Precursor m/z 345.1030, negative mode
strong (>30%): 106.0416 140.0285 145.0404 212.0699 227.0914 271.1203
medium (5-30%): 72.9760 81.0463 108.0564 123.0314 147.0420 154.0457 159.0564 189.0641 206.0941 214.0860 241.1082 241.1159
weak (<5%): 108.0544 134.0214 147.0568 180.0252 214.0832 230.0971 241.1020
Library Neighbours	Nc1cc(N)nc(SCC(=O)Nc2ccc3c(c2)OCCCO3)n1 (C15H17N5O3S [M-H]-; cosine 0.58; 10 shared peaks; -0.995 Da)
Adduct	[M-H]-
Formula	C16H18N4O3S
Fragments	154.0457 C6H8N3S-, 140.0285 C5H6N3S-, 106.0416 C5H4N3-
Smiles	Cc1cc(N)nc(SCC(=O)Nc2ccc3c(c2)OCCCO3)n1
Instrument	Bruker timsTOF Pro 2
Collision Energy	40 eV
Ccs	186.1
